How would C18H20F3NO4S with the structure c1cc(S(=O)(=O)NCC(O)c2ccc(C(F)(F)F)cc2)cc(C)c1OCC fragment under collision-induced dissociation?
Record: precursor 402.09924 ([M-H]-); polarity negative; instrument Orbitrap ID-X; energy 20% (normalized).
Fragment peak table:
# strong, 30-100%
402.09906
# medium, 5-30%
175.03723 / 214.05386 / 256.06415
